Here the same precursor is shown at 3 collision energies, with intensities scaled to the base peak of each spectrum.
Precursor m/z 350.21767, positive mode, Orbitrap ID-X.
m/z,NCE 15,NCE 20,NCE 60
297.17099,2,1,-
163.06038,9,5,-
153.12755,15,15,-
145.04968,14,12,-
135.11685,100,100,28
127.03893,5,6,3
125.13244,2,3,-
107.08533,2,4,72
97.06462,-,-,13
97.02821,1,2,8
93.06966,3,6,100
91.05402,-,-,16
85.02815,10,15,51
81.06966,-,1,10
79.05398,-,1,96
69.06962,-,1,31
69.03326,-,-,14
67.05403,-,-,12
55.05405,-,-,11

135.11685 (C10H15+) is most intense at low collision energy but is overtaken by 93.06966 (C7H9+) at high collision energy.
What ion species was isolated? [M+NH4]+. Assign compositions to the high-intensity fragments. 153.12755 C10H17O+; 145.04968 C6H9O4+; 135.11685 C10H15+; 107.08533 C8H11+; 97.06462 C6H9O+; 93.06966 C7H9+; 91.05402 C7H7+; 85.02815 C4H5O2+. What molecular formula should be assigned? C16H28O7. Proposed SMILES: C1=C(CO)CCC(OC2OC(CO)C(O)C(O)C2O)(C(C)C)C1.
